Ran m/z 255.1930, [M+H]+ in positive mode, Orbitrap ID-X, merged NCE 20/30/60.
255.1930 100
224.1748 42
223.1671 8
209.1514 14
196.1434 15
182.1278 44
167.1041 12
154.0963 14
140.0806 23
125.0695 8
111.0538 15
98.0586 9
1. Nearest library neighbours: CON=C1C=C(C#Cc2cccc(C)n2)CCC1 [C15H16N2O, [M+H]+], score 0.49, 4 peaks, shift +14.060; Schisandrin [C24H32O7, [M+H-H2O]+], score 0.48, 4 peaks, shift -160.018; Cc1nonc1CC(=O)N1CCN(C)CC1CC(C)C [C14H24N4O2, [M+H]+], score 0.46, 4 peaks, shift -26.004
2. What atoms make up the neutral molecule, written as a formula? C11H22N6O
3. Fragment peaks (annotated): 224.1748 C10H20N6+, 223.1671 C10H19N6+, 209.1514 C9H17N6+, 167.1041 C6H11N6+, 154.0963 C5H10N6+, 140.0806 C4H8N6+, 125.0695 C4H7N5+
4. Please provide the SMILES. CCCNc1nc(NCCC)nc(N(C)OC)n1
